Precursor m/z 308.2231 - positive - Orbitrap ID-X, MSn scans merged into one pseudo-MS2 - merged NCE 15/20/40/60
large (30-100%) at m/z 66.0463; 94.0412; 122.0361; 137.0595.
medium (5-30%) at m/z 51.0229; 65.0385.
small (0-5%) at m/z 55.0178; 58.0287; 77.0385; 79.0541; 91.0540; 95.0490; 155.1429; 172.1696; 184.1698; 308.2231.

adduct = [M+H]+
neutral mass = 307.2147
formula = C18H29NO3
diagnostic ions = 77.0385 = phenyl
class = Phenols
smiles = CCCCCCCCCC(=O)NCc1ccc(O)c(OC)c1
name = n-vanillyldecanamide
